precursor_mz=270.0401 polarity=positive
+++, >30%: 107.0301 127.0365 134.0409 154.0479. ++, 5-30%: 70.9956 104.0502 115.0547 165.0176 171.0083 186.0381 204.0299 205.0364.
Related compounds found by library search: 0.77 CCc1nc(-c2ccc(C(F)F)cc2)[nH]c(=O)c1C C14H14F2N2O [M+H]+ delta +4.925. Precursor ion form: [M+H]+. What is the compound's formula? C12H9F2NO2S. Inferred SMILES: Cc1nc(-c2ccc(C(F)F)cc2)sc1C(=O)O. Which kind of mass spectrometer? Bruker timsTOF Pro 2. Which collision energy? 60 eV. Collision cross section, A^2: 157.5.
